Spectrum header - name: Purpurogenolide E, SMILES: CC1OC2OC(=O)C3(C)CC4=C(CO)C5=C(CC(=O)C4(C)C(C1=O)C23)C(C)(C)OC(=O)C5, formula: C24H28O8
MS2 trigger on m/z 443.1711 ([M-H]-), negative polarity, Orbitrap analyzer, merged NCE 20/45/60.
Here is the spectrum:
strong | 443.1687
medium | 83.0137 / 112.0166 / 138.0323 / 151.0401 / 163.0766 / 207.0657 / 319.1686 / 337.1790 / 399.1788
weak | 57.0344 / 121.0658 / 135.0817 / 161.0973 / 189.1284 / 201.1282 / 253.1590 / 265.1589 / 281.1536 / 381.1684
